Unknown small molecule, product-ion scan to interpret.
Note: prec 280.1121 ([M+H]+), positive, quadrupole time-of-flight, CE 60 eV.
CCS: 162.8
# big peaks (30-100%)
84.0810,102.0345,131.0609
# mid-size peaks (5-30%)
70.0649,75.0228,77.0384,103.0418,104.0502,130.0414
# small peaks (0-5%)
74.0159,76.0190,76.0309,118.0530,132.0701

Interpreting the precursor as [M+H]+ gives M = 280.1121 - 1.0073, i.e. 279.1048 Da.
Mass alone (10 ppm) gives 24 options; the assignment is C13H17N3O2S, error +2.4 ppm, RDBE 7.
Fragment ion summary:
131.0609 C8H7N2+, loss of C5H11NO2S
103.0418 C7H5N+, loss of C6H13N2O2S
102.0345 C7H4N+, loss of C6H14N2O2S
84.0810 C5H10N+, loss of C8H8N2O2S; tetrahydropyridinium (piperidine type)
77.0384 C6H5+, loss of C7H13N3O2S; phenyl
Pieces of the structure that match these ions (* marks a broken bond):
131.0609 *N(C)c1cccc(C#N)c1
103.0418 *c1cccc(C#N)c1
102.0345 *c1cccc(C#N)c1
84.0810 *N1CCCCC1
Match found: C13H17N3O2S / CN(c1cccc(C#N)c1)S(=O)(=O)N1CCCCC1
